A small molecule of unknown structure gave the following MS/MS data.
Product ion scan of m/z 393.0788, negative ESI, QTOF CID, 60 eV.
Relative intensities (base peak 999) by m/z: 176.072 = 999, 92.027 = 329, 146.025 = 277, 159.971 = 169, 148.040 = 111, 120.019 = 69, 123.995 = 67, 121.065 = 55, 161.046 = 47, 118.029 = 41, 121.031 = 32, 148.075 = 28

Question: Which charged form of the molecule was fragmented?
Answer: [M-H]-
Question: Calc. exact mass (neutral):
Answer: 394.0851
Question: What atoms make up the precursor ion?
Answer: C19H19Cl2N2O3-
Question: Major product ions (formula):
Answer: 176.072 C10H10NO2-, 159.971 C6H4Cl2N-, 123.995 C6H3ClN-
Question: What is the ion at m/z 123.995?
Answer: C6H3ClN-
Question: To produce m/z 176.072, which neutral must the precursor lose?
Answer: C9H9Cl2NO
Question: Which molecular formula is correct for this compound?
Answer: C19H20Cl2N2O3
Question: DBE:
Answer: 10
Question: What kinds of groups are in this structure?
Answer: amide, benzene ring, aryl chloride
Question: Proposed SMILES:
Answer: c1cc(OCC)ccc1C(=O)N(CC)CC(=O)Nc1c(Cl)cccc1Cl
